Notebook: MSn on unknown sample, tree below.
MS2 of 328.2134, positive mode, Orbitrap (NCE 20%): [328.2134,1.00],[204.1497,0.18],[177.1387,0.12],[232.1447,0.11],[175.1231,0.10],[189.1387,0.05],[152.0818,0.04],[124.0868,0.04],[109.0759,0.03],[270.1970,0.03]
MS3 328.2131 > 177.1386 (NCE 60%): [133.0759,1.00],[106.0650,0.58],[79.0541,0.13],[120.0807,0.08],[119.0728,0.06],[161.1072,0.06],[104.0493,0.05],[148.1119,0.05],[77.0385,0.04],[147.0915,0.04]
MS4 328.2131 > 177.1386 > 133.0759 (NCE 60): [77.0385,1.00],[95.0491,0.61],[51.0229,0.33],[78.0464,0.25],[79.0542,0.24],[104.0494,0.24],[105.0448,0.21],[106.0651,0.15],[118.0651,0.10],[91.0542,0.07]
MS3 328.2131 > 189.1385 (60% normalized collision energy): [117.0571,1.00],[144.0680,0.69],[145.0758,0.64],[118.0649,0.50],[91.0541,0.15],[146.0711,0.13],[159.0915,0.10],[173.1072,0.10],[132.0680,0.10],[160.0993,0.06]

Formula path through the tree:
C18H26N5O+ -(C7H9N3O)-> C11H17N2+ -(C3H8)-> C8H9N2+
{"adduct": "[M+H]+", "formula": "C18H25N5O", "smiles": "CCN(CC)c1ccc(C=NNC(=O)Cn2nc(C)cc2C)cc1"}
